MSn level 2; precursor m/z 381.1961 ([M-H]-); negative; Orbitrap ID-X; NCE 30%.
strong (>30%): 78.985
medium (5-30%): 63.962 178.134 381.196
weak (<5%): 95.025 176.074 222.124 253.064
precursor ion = C18H29N4O3S-
fragments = 178.134 C10H16N3-; 176.074 C7H14NO2S-; 78.985 CH3O2S-; 63.962 O2S-
formula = C18H30N4O3S
rdbe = 6
groups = urea; piperidine; pyrazole
smiles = Cn1cc(NC(=O)N2CCCC(CS(C)(=O)=O)C2)c(C2CCCCC2)n1
